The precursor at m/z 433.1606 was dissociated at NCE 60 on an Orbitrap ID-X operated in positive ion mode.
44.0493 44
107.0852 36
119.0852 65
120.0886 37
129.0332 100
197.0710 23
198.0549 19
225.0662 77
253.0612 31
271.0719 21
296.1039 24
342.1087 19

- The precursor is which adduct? [M+H]+
- What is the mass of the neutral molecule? 432.1546
- Candidate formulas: C21H30ClFO4S (-1.0 ppm), C22H20N6O4 (-3.0 ppm), C16H33ClN2O5S2 (+3.2 ppm), C15H33N2O6PS2 (+3.6 ppm); 103 CHNOPSFCl formulas within 5 ppm
- Provide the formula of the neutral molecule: C22H20N6O4
- Looking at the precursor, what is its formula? C22H21N6O4+
- Write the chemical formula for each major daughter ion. 253.0612 C14H9N2O3+; 225.0662 C13H9N2O2+; 197.0710 C12H9N2O+; 129.0332 C9H5O+; 44.0493 C2H6N+
- Which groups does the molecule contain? amide, benzene ring, furan, pyrimidine
- Propose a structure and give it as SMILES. Cc1cnc(NC(=O)c2cc(Oc3cnc(C(=O)N(C)C)nc3)c3cc(C)oc3c2)cn1
